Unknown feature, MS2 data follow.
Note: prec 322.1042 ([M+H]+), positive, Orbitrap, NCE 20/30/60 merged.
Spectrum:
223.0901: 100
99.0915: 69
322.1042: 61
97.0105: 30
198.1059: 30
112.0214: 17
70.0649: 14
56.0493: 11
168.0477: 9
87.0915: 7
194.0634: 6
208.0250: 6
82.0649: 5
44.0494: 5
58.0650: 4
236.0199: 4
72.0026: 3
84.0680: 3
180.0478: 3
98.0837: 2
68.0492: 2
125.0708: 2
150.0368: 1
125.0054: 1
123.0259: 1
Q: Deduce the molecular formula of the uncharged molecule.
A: C15H19N3OS2
Q: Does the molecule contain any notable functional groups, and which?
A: amide, tertiary amine, piperazine, thiophene, thiazole
Q: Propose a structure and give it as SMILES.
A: s1cccc1CC(=O)N1CCN(Cc2nc(C)cs2)CC1
